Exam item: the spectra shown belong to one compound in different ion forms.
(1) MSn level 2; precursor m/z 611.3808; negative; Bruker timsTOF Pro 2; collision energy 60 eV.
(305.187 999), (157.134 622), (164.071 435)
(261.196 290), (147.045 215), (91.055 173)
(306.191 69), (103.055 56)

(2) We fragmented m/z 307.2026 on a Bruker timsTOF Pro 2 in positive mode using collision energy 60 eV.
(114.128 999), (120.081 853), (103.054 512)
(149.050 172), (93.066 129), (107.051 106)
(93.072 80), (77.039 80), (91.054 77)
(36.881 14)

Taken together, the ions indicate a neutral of 306.1940 from 611.3808 as [2M-H]-; 306.1953 from 307.2026 as [M+H]+.
1. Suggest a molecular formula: C17H26N2O3
2. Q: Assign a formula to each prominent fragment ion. from the [M+H]+ precursor, 120.081 C8H10N+, 114.128 C7H16N+, 107.051 C7H7O+, 103.054 C8H7+, 93.072 C7H9+
3. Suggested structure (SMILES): CNC(CC(C)(C)C)C(=O)NC(Cc1ccccc1)C(=O)O
